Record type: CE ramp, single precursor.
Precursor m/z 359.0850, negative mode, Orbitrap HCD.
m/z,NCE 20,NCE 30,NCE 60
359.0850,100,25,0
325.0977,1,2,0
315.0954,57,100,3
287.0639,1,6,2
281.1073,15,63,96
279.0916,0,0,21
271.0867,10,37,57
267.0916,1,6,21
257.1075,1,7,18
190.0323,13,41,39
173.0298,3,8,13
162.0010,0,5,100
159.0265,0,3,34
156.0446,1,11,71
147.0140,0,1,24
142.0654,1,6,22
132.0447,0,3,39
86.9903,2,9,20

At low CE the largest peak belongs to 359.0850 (C21H15N2O2S-); by high CE, 162.0010 (C8H4NOS-) is largest.
adduct	[M-H]-
fragments	315.0954 C20H15N2S-; 281.1073 C20H13N2-; 279.0916 C20H11N2-; 271.0867 C18H11N2O-; 267.0916 C19H11N2-; 257.1075 C18H13N2-; 190.0323 C10H8NOS-; 173.0298 C10H7NS-
formula	C21H16N2O2S
smiles	c1ccc2c(c1)NC(=O)C21SC(C)C(=O)N1c1ccc2ccccc2c1
